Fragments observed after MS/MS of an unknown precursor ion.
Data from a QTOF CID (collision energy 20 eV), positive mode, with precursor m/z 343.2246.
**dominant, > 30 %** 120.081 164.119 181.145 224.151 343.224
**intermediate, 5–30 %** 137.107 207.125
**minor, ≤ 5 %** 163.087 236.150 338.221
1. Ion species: [M+H]+
2. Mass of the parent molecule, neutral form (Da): 342.2168
3. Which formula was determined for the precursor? C18H27N6O+
4. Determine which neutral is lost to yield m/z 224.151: C8H9N
5. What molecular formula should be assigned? C18H26N6O
6. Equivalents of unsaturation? 9
7. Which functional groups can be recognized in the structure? aniline nitrogen; urea; pyridine; piperidine; pyrazole
8. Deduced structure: c1(C)cnccc1CCNC(=O)NC1CCCN(c2cnn(C)c2)C1
9. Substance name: 1-[1-(1-methyl-1H-pyrazol-4-yl)piperidin-3-yl]-3-[2-(3-methylpyridin-4-yl)ethyl]urea
